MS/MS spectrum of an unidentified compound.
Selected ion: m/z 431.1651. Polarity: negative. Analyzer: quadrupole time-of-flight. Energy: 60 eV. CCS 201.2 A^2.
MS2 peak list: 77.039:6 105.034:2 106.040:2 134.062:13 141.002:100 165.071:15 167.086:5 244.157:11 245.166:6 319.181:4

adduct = [M+HCOO]-
precursor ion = C22H27N2O5S-
formula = C21H26N2O3S
smiles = NCC1CCC(NC(=O)c2cccc(CS(=O)(=O)c3ccccc3)c2)CC1
name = 3-[(benzenesulfonyl)methyl]-N-[(1r,4r)-4-(aminomethyl)cyclohexyl]benzamide
